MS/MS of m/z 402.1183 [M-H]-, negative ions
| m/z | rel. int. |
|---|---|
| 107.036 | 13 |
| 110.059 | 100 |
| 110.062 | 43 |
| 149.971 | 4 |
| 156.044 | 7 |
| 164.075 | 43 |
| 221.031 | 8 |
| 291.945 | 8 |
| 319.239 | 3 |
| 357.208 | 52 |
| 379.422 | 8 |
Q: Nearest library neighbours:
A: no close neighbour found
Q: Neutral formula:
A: C21H22FNO4S
Q: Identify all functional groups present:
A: amide, sulfone, benzene ring, aryl fluoride
Q: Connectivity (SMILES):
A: O=C(NC1(c2cccc(F)c2)CCOCC1)C1CCS(=O)(=O)c2ccccc21
Q: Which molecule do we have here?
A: N-[4-(3-fluorophenyl)oxan-4-yl]-1,1-dioxo-3,4-dihydro-2H-1lambda6-benzothiopyran-4-carboxamide
Q: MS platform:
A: Bruker timsTOF Pro 2
Q: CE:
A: 40 eV
Q: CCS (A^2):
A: 199.5
